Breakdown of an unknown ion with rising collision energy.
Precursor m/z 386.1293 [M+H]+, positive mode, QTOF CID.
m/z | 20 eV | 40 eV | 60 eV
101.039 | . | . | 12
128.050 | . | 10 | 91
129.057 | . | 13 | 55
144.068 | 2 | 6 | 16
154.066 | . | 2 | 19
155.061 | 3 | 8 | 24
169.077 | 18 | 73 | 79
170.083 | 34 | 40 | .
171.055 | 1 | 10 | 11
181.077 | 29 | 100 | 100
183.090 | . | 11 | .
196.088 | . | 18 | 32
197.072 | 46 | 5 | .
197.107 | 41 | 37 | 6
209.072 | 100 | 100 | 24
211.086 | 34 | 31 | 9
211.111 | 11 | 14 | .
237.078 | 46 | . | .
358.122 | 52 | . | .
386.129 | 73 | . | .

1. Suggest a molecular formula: C18H19N5O3S
2. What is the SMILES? Cc1c(C(=O)N(C)C2CCS(=O)(=O)C2)nnn1-c1cccc2cccnc12
